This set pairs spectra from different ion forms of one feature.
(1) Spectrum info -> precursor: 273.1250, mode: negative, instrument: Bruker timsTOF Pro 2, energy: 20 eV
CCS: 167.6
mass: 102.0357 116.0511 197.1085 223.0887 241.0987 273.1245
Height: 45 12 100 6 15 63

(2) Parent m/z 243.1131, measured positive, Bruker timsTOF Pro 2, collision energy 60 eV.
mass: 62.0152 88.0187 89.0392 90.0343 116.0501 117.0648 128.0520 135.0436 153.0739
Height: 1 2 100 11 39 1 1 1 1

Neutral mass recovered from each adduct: 274.1323 from 273.1250 as [M-H]-, 274.1320 from 243.1131 as [M+H-CH3OH]+.
Write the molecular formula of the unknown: C15H18N2O3. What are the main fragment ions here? from the [M-H]- precursor, 241.0987 C14H13N2O2-, 223.0887 C14H11N2O-, 197.1085 C13H13N2-, 116.0511 C8H6N-, 102.0357 C7H4N-. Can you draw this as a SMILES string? COCC1(C(=O)O)CCCN1Cc1cccc(C#N)c1.
